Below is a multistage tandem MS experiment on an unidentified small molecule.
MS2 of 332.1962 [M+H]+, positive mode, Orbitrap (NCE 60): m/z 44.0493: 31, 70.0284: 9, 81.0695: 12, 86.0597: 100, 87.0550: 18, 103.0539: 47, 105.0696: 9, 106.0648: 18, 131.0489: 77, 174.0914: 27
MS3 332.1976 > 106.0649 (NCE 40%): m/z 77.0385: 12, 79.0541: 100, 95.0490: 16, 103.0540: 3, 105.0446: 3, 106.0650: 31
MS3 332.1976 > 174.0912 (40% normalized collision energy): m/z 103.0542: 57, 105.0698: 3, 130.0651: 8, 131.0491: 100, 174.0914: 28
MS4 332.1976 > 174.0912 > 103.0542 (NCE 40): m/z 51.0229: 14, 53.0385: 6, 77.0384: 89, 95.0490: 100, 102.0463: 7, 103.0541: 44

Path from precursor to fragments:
C18H26N3O3+ -(C11H18N2O3)-> C7H8N+
C18H26N3O3+ -(C7H14N2O2)-> C11H12NO+ -(C3H5NO)-> C8H7+
FORMULA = C18H25N3O3
SMILES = O=C1CC(c2ccccc2)N(C(=O)NC2CCC(O)CC2)CCN1
